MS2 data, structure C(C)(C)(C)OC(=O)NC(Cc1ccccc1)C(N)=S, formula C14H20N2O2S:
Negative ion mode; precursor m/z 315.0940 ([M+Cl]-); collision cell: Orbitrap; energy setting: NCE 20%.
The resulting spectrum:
Short: 113.9888 [C3H2N2OS-]
Medium: 279.1162 [C14H19N2O2S-]
Tall: 171.0554 205.0429
